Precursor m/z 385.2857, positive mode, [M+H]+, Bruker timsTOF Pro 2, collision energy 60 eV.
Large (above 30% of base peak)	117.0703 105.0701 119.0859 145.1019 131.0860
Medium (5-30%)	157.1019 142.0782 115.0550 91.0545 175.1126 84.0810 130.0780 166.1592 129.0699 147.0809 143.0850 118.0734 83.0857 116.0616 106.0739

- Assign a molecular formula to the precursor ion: C24H37N2O2+
- What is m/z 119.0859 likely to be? C9H11+
- Anything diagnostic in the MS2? 84.0810 = tetrahydropyridinium (piperidine type)
- So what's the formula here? C24H36N2O2
- In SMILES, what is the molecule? Cc1ccc(C2(C(=O)NC3CCN(C4CCCCC4)CC3)CCOCC2)cc1
- Proposed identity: N-(1-cyclohexylpiperidin-4-yl)-4-(4-methylphenyl)oxane-4-carboxamide
